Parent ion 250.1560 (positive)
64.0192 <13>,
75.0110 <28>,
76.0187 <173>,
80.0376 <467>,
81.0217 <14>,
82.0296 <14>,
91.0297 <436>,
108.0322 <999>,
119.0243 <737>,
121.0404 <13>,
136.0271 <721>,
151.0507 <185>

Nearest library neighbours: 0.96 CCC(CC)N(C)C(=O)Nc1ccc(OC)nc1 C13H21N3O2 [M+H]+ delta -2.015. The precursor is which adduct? [M+H]+. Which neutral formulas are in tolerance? C13H19N3O2 (+4.0 ppm), C8H20ClN7 (+7.4 ppm), C10H23N3O2S (-9.5 ppm); 6 CHNOPSFCl formulas within 10 ppm. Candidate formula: C13H19N3O2. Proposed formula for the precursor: C13H20N3O2+. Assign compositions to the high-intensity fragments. 151.0507 C7H7N2O2+; 136.0271 C6H4N2O2+; 119.0243 C6H3N2O+; 108.0322 C5H4N2O+; 91.0297 C5H3N2+; 80.0376 C4H4N2+; 76.0187 C5H2N+. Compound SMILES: COc1ccc(NC(=O)N2CCCC(C)C2)cn1. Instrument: Bruker timsTOF Pro 2. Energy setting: 60 eV. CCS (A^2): 162.5.
